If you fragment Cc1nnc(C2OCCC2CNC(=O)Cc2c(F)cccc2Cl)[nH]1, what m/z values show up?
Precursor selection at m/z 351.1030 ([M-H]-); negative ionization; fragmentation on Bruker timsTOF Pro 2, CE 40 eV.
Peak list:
96.056, 6.3%
96.060, 3.7%
122.072, 7.5%
135.081, 2.3%
136.086, 3.4%
143.007, 17.7%
151.098, 8.2%
166.006, 65.8%
181.110, 100.0%
Collision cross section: 190.7
